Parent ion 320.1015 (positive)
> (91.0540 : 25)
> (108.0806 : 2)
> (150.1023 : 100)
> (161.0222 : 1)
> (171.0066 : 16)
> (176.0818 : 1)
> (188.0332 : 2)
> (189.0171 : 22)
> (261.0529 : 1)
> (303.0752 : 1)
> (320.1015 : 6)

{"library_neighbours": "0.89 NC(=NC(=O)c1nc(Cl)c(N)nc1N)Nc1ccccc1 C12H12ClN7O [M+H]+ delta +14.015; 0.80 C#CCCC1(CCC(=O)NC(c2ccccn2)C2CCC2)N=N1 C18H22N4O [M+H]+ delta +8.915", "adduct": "[M+H]+", "neutral_mass": "319.0948", "candidate_formulas": "C18H16ClF2N (+0.9 ppm), C13H14ClN7O (-1.9 ppm), C12H18ClN3O5 (+2.3 ppm), C10H23ClFN3OS2 (-4.0 ppm); 34 CHNOPSFCl formulas within 5 ppm", "formula": "C13H14ClN7O", "fragments": "171.0066 C5H4ClN4O+; 150.1023 C8H12N3+; 91.0540 C7H7+", "diagnostic_ions": "91.0540 = benzyl/tropylium", "class": "Diazines / Pyrazines", "smiles": "NC(=NCc1ccccc1)NC(=O)c1nc(Cl)c(N)nc1N", "name": "Benzamil", "instrument": "Orbitrap ID-X", "collision_energy": "30% (normalized)"}
